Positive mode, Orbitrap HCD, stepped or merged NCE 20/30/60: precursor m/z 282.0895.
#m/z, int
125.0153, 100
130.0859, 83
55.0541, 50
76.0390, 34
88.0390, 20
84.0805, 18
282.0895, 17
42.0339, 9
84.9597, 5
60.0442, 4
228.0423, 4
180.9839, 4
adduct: [M+H]+
neutral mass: 281.0819
candidate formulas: C9H13F2N3O5 (-0.4 ppm), C14H16ClNO3 (+1.3 ppm), C13H16NO4P (+1.9 ppm), C15H11F4N (-1.9 ppm), C12H15N3O3S (-4.2 ppm); 17 CHNOPSFCl formulas within 5 ppm
formula: C14H16ClNO3
fragments: 130.0859 C6H12NO2+, 125.0153 C7H6Cl+, 55.0541 C4H7+
rdbe: 7
smiles: O=C(O)CN(CC1CC1)C(=O)Cc1ccc(Cl)cc1
